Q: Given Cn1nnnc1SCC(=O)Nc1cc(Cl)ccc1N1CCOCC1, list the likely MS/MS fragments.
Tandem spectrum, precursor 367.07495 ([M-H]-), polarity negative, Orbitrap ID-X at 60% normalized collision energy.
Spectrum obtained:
+++ > 30 %	42.00928, 55.02963, 115.00782 [C2H3N4S-]
+ ≤ 5 %	40.00622, 191.00087 [C9H4ClN2O-], 205.01662 [C10H6ClN2O-]
